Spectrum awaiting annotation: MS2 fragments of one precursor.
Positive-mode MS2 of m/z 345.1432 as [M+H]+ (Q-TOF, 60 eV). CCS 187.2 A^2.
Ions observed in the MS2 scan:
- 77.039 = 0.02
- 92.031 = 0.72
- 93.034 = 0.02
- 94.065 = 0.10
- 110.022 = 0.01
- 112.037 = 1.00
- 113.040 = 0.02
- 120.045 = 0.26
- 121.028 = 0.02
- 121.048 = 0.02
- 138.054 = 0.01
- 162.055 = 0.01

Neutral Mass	344.1348
Precursor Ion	C16H20F3N2O3+
Fragments	120.045 C7H6NO+; 112.037 C3H5F3N+; 92.031 C3H4F2N+
Formula	C16H19F3N2O3
Rdbe	7
Smiles	CC(=O)Nc1ccc(C(=O)OC2CCN(CC(F)(F)F)CC2)cc1
